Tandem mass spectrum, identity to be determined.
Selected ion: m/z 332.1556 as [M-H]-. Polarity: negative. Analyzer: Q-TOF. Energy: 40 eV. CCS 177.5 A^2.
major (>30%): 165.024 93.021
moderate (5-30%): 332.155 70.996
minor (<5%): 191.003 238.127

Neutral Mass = 333.1623
Precursor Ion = C16H22N5OS-
Fragments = 191.003 C7H3N4OS-, 165.024 C6H5N4S-
Formula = C16H23N5OS
Rdbe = 8
Smiles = c1sc(-c2nnc[nH]2)nc1CC(=O)NCC1CCC(CC)CC1
